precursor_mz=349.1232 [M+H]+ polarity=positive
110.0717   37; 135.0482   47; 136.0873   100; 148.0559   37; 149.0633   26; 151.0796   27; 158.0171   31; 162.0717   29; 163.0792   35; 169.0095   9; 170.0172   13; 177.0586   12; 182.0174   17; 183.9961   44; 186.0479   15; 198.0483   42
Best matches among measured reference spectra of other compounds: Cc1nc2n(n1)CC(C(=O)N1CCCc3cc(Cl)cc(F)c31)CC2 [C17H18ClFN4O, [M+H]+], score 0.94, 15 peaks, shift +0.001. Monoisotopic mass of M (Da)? 348.1153. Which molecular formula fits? C17H18ClFN4O. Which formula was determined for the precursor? C17H19ClFN4O+. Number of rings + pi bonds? 10. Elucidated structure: Cc1nc2n(n1)CC(C(=O)N1CCCc3c(Cl)ccc(F)c31)CC2. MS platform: Bruker timsTOF Pro 2. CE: 60 eV. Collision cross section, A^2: 180.3.
